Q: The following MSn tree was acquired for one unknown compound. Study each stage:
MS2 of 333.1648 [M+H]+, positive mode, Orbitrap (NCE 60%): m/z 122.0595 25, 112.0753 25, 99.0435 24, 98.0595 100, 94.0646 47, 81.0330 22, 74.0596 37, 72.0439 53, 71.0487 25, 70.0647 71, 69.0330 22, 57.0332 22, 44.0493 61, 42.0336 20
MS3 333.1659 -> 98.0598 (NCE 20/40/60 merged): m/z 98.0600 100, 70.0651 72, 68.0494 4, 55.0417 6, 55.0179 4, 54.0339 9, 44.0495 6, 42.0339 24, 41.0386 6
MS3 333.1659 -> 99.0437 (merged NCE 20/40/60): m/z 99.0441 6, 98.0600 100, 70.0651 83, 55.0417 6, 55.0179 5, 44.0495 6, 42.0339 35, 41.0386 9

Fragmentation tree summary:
C14H25N2O7+ -(C9H17NO6)-> C5H8NO+
C14H25N2O7+ -(C9H18N2O5)-> C5H7O2+
Assigned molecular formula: C14H24N2O7
Common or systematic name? Spectinomycin
Report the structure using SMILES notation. CNC1C(O)C(NC)C2OC3(O)C(=O)CC(C)OC3OC2C1O
Which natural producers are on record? Streptomyces spectabilis, Streptomyces netropsis, Streptomyces venezuelae
